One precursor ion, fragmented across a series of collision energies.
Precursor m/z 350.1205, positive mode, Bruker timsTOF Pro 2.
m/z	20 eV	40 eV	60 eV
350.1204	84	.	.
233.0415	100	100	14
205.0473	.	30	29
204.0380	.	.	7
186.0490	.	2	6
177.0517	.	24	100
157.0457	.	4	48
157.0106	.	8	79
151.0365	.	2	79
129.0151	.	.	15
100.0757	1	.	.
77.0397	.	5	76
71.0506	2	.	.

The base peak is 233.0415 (C13H7F2O2+) when the collision energy is low and 177.0517 (C11H7F2+) when it is high.
{"adduct": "[M+H]+", "fragments": "233.0415 C13H7F2O2+; 205.0473 C12H7F2O+; 177.0517 C11H7F2+; 157.0106 C7H3F2O2+; 129.0151 C6H3F2O+", "formula": "C18H17F2NO4", "smiles": "COCC1(O)CN(C(=O)c2cc(F)c(Oc3ccccc3)c(F)c2)C1"}
